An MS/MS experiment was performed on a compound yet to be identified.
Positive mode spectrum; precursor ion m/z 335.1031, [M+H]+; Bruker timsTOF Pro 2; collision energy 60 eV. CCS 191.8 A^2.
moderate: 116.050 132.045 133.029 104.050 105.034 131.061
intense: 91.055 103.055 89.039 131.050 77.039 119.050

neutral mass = 334.0954
fragments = 131.050 C9H7O+; 103.055 C8H7+; 91.055 C7H7+; 89.039 C7H5+; 77.039 C6H5+
diagnostic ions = 105.034 = benzoyl; 91.055 = benzyl/tropylium; 77.039 = phenyl
formula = C19H14N2O4
smiles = O=C1OC(C(=O)Nc2cccc(-c3cnco3)c2)Cc2ccccc21
